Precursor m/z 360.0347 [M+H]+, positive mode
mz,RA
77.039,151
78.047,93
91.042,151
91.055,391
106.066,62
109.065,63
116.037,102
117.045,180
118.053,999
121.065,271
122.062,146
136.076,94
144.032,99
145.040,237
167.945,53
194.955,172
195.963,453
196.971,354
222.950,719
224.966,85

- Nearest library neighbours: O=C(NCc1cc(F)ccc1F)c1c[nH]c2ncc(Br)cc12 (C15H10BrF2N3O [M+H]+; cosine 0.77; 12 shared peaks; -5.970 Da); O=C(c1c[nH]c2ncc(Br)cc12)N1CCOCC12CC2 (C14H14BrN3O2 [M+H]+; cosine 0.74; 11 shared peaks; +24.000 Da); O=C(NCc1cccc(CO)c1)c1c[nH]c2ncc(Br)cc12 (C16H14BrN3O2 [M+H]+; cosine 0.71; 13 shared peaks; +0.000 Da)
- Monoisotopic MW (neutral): 359.0269
- Assigned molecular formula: C16H14BrN3O2
- Formula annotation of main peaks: 222.950 C8H4BrN2O+, 195.963 C7H5BrN2+, 118.053 C7H6N2+
- Any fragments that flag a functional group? 91.055 = benzyl/tropylium; 77.039 = phenyl
- Putative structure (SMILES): c1(OC)cccc(CNC(=O)c2c[nH]c3ncc(Br)cc23)c1
- MS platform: Bruker timsTOF Pro 2
- Energy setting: 60 eV
- CCS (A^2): 187.3
